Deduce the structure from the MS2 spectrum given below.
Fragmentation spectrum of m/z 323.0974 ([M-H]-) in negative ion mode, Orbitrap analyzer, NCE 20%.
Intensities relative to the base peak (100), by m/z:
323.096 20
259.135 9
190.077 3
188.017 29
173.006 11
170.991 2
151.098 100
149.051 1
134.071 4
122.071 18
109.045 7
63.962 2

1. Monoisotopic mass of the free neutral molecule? 324.1056
2. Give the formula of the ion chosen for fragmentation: C14H16FN4O2S-
3. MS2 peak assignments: 151.098 C7H11N4-; 134.071 C7H8N3-; 122.071 C6H8N3-; 109.045 C7H6F-
4. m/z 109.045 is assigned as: C7H6F-
5. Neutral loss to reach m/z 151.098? C7H5FO2S
6. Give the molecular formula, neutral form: C14H17FN4O2S
7. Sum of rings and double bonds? 8
8. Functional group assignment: sulfonamide; benzene ring; pyrrolidine; aryl fluoride
9. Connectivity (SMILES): Cc1nc(C2CCCN2S(=O)(=O)Cc2cccc(F)c2)n[nH]1
10. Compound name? 3-{1-[(3-FLUOROPHENYL)METHANESULFONYL]PYRROLIDIN-2-YL}-5-METHYL-4H-1,2,4-TRIAZOLE
